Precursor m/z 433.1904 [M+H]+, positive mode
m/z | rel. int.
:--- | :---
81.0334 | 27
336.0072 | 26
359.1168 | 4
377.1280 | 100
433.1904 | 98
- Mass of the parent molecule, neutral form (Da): 432.1831
- Formula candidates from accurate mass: C21H28N4O4S (0.0 ppm), C22H21FN8O (+2.1 ppm), C18H35ClFO6P (-2.9 ppm), C22H29N2O5P (+4.0 ppm), C11H29FN10O3S2 (-4.2 ppm); 83 CHNOPSFCl formulas within 5 ppm
- Suggest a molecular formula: C21H28N4O4S
- Which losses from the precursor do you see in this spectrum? C4H8 (butene) to 377.1280
- Substance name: RIP2 kinase inhibitor 2
- Resolved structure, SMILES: COCCOc1cc2nccc(Nc3n[nH]c(C)c3C)c2cc1S(=O)(=O)C(C)(C)C
- Instrument: Orbitrap ID-X
- CE: 20% (normalized)
